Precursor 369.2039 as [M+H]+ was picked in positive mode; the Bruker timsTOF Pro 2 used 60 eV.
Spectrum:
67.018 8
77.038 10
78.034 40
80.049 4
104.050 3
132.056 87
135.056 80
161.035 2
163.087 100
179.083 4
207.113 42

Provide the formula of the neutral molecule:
C19H24N6O2
Which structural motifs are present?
amide, pyridine, pyrazole
Resolved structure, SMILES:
CCn1nc(C(=O)N(C)Cc2nnc3ccccn23)c2c1C(C)OC(C)C2
